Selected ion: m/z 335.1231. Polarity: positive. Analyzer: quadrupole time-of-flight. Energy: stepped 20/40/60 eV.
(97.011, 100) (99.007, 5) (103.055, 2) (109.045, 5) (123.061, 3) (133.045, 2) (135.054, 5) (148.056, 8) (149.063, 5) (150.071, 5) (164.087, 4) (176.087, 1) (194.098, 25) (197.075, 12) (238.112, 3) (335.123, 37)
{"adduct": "[M+H]+", "neutral_mass": "334.1151", "candidate_formulas": "C17H19FN2O2S (+2.1 ppm), C12H14F4N6O (-2.1 ppm), C16H21ClF2O3 (+3.3 ppm), C12H25F2O4PS (-6.3 ppm); 75 CHNOPSFCl formulas within 10 ppm", "formula": "C17H19FN2O2S", "diagnostic_ions": "109.045 = fluorobenzyl", "smiles": "O=C(CN1CCOC(c2ccc(F)cc2)C1)NCc1cccs1"}
